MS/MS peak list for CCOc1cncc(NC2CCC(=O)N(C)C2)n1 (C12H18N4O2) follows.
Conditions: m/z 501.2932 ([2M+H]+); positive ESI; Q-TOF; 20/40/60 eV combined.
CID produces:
strong (>30%): 251.151
medium (5-30%): 206.094 178.100 164.081
weak (<5%): 205.110 126.066 98.061 154.099 195.126
Ion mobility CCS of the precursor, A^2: 208.4
